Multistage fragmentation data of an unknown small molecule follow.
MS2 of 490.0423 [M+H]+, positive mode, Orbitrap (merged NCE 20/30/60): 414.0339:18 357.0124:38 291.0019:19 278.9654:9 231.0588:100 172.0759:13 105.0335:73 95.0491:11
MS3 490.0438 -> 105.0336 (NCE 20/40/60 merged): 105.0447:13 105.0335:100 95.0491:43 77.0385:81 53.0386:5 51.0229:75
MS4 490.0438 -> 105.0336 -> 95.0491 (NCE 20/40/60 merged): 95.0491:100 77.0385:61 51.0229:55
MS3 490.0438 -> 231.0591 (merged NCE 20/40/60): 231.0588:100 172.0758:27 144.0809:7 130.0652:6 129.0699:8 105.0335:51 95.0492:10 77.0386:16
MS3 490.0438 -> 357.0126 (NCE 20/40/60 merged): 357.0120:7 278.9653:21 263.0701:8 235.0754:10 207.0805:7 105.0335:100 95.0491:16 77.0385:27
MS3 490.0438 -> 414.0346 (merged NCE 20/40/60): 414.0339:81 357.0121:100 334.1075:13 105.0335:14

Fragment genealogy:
C21H21BrN3O4S+ -(C9H10BrNO3)-> C12H11N2OS+
C21H21BrN3O4S+ -(C3H7N3OS)-> C18H14BrO3+
C21H21BrN3O4S+ -(CH4N2S)-> C20H17BrNO4+
Question: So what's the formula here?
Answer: C21H20BrN3O4S
Question: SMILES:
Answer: COc1cc(C2NC(=S)NC(c3ccccc3)=C2C(C)=O)cc(Br)c1OCC(N)=O
Question: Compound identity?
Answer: 2-[4-(5-acetyl-6-phenyl-2-thioxo-1,2,3,4-tetrahydro-4-pyrimidinyl)-2-bromo-6-methoxyphenoxy]acetamide
